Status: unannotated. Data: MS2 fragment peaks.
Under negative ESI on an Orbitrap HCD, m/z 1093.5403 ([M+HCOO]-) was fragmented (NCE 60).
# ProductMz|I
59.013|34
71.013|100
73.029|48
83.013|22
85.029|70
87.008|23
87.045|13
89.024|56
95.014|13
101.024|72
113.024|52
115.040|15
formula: C51H84O22
smiles: CC(CCC1(O)OC2CC3C4CC=C5CC(OC6OC(CO)C(OC7OC(C)C(O)C(O)C7O)C(O)C6OC6OC(C)C(O)C(O)C6O)CCC5(C)C4CCC3(C)C2C1C)COC1OC(CO)C(O)C(O)C1O
name: Protodioscin
reported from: Tribulus terrestris, Trigonella foenum-graecum, Asparagus officinalis, among others
